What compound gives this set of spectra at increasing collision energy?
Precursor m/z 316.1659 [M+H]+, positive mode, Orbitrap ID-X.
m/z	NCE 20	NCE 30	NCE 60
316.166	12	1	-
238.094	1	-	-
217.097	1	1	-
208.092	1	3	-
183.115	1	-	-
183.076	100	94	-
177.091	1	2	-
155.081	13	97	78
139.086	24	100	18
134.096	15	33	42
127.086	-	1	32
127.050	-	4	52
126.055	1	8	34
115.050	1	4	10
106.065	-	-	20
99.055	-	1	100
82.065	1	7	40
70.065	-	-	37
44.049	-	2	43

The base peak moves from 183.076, C8H11N2O3+, at the lowest energy to 99.055, C4H7N2O+, at the highest.
Formula	C17H21N3O3
Smiles	c12ccccc1N(C(=O)CCCN1C(=O)CN(C)C1=O)C(C)C2
